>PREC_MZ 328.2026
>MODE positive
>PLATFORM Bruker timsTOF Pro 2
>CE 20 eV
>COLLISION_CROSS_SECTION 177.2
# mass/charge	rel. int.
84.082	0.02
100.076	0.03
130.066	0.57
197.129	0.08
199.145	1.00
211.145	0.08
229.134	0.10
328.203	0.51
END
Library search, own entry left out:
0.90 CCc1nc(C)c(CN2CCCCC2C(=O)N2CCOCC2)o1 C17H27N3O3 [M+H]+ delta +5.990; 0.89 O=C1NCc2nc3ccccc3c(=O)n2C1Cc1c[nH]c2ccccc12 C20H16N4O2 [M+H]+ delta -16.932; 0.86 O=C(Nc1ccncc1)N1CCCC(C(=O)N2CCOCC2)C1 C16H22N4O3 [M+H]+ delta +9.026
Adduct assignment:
[M+H]+
What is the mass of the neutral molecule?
327.1947
Molecular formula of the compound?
C19H25N3O2
Determine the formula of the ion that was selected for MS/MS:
C19H26N3O2+
Peak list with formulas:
229.134 C14H17N2O+, 211.145 C11H19N2O2+, 199.145 C10H19N2O2+, 197.129 C10H17N2O2+, 130.066 C9H8N+
Deduced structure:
COC1CC(C(=O)N2CCCC2)N(Cc2cccc3cc[nH]c23)C1
Structure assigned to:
7-{[(2S,4S)-4-methoxy-2-(pyrrolidine-1-carbonyl)pyrrolidin-1-yl]methyl}-1H-indole
